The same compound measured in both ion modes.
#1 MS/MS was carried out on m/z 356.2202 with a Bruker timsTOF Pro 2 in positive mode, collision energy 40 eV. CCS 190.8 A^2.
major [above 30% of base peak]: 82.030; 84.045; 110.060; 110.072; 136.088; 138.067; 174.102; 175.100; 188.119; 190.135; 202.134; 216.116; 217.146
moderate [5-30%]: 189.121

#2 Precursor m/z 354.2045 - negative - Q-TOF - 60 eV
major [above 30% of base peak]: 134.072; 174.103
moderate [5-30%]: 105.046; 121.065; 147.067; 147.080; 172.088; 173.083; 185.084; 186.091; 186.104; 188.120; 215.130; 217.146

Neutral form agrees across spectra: 355.2129 from 356.2202 as [M+H]+, 355.2118 from 354.2045 as [M-H]-.
1. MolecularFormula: C18H25N7O
2. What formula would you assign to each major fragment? from the [M-H]- precursor, 186.104 C11H12N3-; 185.084 C10H9N4-; 174.103 C10H12N3-; 134.072 C7H8N3-; 121.065 C8H9O-
3. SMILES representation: CCn1nnc(C)c1C(=O)N1CC(c2nc(C3CC3)n[nH]2)C(C2CC2)C1
